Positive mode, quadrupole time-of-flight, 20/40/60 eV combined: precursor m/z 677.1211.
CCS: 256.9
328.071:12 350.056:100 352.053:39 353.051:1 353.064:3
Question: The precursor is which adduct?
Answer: [2M+Na]+
Question: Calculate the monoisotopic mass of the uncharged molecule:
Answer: 327.0662
Question: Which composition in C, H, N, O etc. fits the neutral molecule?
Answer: C18H14ClNO3
Question: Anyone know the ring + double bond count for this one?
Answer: 12
